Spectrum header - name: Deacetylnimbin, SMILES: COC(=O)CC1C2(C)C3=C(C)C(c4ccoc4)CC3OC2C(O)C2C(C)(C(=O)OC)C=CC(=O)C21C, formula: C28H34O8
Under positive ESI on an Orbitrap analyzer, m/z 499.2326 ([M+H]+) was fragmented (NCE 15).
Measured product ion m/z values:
# intense (30-100%)
467.2065 [C27H31O7+] / 449.1958 [C27H29O6+] / 147.0801 [C10H11O+]
# moderate (5-30%)
291.1592 [C17H23O4+] / 499.2324 [C28H35O8+] / 439.2117 [C26H31O6+] / 247.1326 [C15H19O3+] / 431.1870 [C27H27O5+]
